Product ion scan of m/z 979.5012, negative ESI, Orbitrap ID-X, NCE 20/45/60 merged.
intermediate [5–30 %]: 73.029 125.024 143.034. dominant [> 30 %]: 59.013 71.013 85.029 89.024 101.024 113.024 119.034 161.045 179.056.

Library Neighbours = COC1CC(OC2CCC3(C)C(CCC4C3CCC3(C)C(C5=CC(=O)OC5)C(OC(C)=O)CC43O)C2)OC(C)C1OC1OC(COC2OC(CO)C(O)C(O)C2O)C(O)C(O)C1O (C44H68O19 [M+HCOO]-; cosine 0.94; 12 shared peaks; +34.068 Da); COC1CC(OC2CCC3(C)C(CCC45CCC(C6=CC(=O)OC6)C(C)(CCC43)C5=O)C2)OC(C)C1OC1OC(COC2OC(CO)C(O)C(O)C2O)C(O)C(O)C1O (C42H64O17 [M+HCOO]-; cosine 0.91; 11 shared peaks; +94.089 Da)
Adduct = [M+Cl]-
Formula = C48H80O18
Fragments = 101.024 C4H5O3-, 89.024 C3H5O3-, 71.013 C3H3O2-
Smiles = CC1OC(OC2C(COC3OC(CO)C(O)C(O)C3O)OC(OC3CCC4(C)C(CCC5(C)C4CC=C4C6CC(C)(C)CCC6(CO)C(O)CC45C)C3(C)CO)C(O)C2O)C(O)C(O)C1O
Name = Nepasaikosaponin k
